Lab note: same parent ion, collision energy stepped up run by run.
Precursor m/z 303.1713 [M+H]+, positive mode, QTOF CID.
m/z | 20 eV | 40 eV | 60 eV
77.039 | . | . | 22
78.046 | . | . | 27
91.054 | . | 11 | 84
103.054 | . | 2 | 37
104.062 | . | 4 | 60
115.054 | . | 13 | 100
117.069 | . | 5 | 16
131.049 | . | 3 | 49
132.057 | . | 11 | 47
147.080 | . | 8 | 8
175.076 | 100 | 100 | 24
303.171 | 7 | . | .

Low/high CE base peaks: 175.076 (C11H11O2+) / 115.054 (C9H7+).
FRAGMENTS: 175.076 C11H11O2+, 132.057 C9H8O+, 131.049 C9H7O+, 117.069 C9H9+, 115.054 C9H7+, 104.062 C8H8+, 103.054 C8H7+, 91.054 C7H7+
FORMULA: C17H22N2O3
SMILES: c1(OC)ccc(C(=O)N2CC(C)C(C(N)=O)C2)cc1C1CC1
NAME: (3S,4S)-1-(3-cyclopropyl-4-methoxybenzoyl)-4-methylpyrrolidine-3-carboxamide
